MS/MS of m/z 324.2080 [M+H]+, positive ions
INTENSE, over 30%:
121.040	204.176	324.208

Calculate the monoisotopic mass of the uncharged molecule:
323.1998
Candidate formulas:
C17H26FN3O2 (-0.6 ppm), C10H26FN9S (-2.7 ppm), C20H25N3O (+3.0 ppm), C16H31ClFNO2 (-6.2 ppm), C17H29N3OS (-7.5 ppm); 15 CHNOPSFCl formulas within 10 ppm
What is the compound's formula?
C20H25N3O
Write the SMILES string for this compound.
Cc1ccc(CCC2CCN(C(=O)Nc3cccnc3)CC2)cc1
MS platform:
Bruker timsTOF Pro 2
Collision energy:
20 eV
CCS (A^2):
194.7
